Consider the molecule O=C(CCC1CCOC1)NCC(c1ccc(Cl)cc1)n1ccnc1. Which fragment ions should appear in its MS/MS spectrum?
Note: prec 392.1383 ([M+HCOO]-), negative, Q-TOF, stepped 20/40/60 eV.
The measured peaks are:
346.133 100, 191.038 75, 111.001 21, 142.088 3
CCS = 191.5
